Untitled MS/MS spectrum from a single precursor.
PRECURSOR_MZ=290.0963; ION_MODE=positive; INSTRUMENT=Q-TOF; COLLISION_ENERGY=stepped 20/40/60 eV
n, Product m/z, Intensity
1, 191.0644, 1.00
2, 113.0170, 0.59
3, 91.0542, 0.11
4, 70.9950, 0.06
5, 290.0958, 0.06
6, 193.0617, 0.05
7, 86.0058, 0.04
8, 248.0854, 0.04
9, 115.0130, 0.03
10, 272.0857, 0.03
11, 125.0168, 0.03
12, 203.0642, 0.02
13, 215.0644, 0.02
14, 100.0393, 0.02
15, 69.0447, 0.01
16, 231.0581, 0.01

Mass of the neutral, [M+H]+ basis: 290.0963 - 1.0073 = 289.0890 Da
40 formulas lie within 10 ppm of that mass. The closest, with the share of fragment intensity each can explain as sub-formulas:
C14H15N3O2S +1.8 ppm, 96%
C11H16FN3O3S -2.1 ppm, 95%
C13H17ClFNO3 +3.2 ppm, 90%
Fragment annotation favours C14H15N3O2S, with a +1.8 ppm error and RDBE of 9.
Main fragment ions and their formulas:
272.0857 C14H14N3OS+, loss of water (H2O)
248.0854 C12H14N3OS+, loss of ketene (C2H2O)
191.0644 C10H11N2S+, loss of C4H5NO2
113.0170 C4H5N2S+, loss of C10H11NO2
91.0542 C7H7+, loss of C7H9N3O2S; benzyl/tropylium
86.0058 C3H4NS+, loss of C11H12N2O2
Matched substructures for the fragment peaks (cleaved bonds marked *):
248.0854 *NCC(=O)Nc1nc(Cc2ccccc2)cs1
191.0644 *Nc1nc(Cc2ccccc2)cs1
113.0170 *Cc1csc(N*)n1
91.0542 *Cc1ccccc1
Pretty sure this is N-(4-benzyl-1,3-thiazol-2-yl)-2-acetamidoacetamide, C14H15N3O2S, SMILES CC(=O)NCC(=O)Nc1nc(Cc2ccccc2)cs1.
